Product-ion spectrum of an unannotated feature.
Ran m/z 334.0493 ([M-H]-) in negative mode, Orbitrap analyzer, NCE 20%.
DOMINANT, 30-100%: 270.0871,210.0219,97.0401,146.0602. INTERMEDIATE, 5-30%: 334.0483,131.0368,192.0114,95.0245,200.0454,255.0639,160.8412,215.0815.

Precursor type [M-H]-; M(neutral) = 334.0493 + 1.0073 = 335.0566 Da.
Candidate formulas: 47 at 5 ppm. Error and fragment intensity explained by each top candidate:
C9H14ClN7O3S -0.5 ppm, 63%
C12H15F2N3O2S2 -2.4 ppm, 94%
C14H13N3O5S -3.0 ppm, 97%
C14H10FN3O6 +3.6 ppm, 64%
C12H12F3N3O3S +4.3 ppm, 71%
Fragment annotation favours C14H13N3O5S, with a -3.0 ppm error and RDBE of 10.
The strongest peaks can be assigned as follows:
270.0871 C14H12N3O3-, loss of sulfur dioxide (O2S)
210.0219 C9H8NO3S-, loss of C5H4N2O2
146.0602 C9H8NO-, loss of C5H4N2O4S
131.0368 C8H5NO-, loss of C6H7N2O4S
97.0401 C4H5N2O-, loss of C10H7NO4S
Proposed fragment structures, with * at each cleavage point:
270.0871 *c1ccccc1C(O)=C(C(=O)Nc1cc(C)on1)N(*)C
210.0219 *C1=C(O)c2ccccc2S(=O)(=O)N1C
97.0401 *Nc1cc(C)on1
Identify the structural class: Organoheterocyclic compounds / Benzothiazines
Result: isoxicam | C14H13N3O5S | Cc1cc(NC(=O)C2=C(O)c3ccccc3S(=O)(=O)N2C)no1
